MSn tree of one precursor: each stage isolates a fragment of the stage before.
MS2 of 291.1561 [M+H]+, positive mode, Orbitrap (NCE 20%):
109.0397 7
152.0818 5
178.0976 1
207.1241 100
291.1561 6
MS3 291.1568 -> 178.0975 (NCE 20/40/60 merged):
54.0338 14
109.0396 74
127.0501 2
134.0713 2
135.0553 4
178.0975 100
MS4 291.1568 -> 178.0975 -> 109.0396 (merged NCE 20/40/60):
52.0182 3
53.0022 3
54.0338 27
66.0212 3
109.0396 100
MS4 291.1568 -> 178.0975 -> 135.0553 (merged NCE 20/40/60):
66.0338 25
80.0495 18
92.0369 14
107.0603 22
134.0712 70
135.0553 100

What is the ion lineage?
C13H19N6O2+ -(C4H7N3O)-> C9H12N3O+ -(C4H7N)-> C5H5N2O+
C13H19N6O2+ -(C4H7N3O)-> C9H12N3O+ -(C2H5N)-> C7H7N2O+
Composition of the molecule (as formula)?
C13H18N6O2
Proposed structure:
Cc1nc(CN2CCN(C(=O)c3ccnn3C)CC2)no1
